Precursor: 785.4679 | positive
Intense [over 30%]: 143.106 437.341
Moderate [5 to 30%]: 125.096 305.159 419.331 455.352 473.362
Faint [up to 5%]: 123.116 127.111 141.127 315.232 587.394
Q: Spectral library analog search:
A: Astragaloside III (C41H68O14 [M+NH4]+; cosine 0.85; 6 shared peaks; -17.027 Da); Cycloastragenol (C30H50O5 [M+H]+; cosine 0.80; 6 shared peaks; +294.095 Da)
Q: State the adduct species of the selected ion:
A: [M+H]+
Q: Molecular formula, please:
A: C41H68O14
Q: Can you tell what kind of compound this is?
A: Lipids and lipid-like molecules > Steroids and steroid derivatives
Q: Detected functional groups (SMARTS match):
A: alcohol; glycoside; steroid-type tetracycle
Q: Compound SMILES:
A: CC(C)(OC1OC(CO)C(O)C(O)C1O)C1CCC(C)(C2C(O)CC3(C)C4CC(O)C5C(C)(C)C(OC6OCC(O)C(O)C6O)CCC56CC46CCC23C)O1
Q: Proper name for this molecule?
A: Isoastragaloside IV
Q: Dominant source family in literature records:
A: Fabaceae
Q: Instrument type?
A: Orbitrap ID-X
Q: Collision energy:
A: 15% (normalized)
